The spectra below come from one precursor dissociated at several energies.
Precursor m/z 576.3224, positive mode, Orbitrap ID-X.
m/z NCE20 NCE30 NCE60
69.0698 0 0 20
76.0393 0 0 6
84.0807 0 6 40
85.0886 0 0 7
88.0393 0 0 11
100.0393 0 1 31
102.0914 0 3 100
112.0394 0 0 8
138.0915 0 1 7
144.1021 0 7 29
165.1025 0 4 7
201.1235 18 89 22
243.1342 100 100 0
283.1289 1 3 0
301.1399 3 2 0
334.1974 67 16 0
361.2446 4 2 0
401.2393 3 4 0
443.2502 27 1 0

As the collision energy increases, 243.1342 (C11H19N2O4+) gives way to 102.0914 (C5H12NO+) as the dominant ion.
ADDUCT: [M+H]+
FRAGMENTS: 443.2502 C20H35N4O7+; 334.1974 C14H28N3O6+; 243.1342 C11H19N2O4+; 201.1235 C9H17N2O3+; 144.1021 C7H14NO2+; 102.0914 C5H12NO+; 100.0393 C4H6NO2+; 88.0393 C3H6NO2+
FORMULA: C25H45N5O10
CLASS: Fatty amides
SMILES: CC(=O)N(O)CCCCCNC(=O)CCC(=O)N(O)CCCCCNC(=O)CCC(=O)N(O)CCCCC(=O)O
NAME: MFO-1
